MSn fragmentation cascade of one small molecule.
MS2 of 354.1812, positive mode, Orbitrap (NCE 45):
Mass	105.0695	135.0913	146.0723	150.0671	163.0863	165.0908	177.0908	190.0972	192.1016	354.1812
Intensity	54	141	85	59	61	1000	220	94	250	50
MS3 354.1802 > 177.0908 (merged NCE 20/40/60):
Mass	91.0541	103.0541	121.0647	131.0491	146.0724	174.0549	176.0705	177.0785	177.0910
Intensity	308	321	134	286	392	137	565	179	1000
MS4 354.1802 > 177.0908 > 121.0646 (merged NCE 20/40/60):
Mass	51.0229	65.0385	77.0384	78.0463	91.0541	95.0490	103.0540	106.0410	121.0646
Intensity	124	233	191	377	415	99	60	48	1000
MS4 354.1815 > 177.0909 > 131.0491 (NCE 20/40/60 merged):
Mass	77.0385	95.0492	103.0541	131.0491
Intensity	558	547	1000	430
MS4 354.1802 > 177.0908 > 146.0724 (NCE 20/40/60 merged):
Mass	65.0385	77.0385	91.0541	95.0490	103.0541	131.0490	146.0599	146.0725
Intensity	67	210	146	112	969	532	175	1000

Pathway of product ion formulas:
C20H24N3O3+ -(C9H11N3O)-> C11H13O2+ -(C3H4O)-> C8H9O+
C20H24N3O3+ -(C9H11N3O)-> C11H13O2+ -(C2H6O)-> C9H7O+
C20H24N3O3+ -(C9H11N3O)-> C11H13O2+ -(CH3O)-> C10H10O+
ADDUCT	[M+H]+
FORMULA	C20H23N3O3
SMILES	C1CCc2cc(C(=O)N3CCc4cc(OC)c(OC)cc4C3)nnc2C1
